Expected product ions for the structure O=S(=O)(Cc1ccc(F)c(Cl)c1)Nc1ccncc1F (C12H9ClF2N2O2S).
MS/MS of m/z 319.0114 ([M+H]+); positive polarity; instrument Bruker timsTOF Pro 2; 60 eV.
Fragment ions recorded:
83.0295,42
107.0296,267 = C7H4F+
108.0370,141 = C7H5F+
116.9907,101
143.0063,999 = C7H5ClF+
Ion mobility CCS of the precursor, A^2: 161.2
